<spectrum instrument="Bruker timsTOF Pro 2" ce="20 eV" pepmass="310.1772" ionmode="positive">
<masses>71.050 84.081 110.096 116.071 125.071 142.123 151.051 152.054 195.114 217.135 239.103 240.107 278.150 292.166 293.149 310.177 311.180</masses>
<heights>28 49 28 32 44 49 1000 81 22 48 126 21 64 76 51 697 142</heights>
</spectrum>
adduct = [M+H]+
candidate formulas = C15H23N3O4 (+3.5 ppm), C9H24N7O3P (+6.8 ppm), C15H24ClN5 (-6.8 ppm), C12H27N3O4S (-7.5 ppm), C11H25FN5O2P (-9.9 ppm); 22 CHNOPSFCl formulas within 10 ppm
formula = C15H23N3O4
smiles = COCC1CN(C(=O)c2cc(C(N)=O)cn2C)CC(C)(C)O1
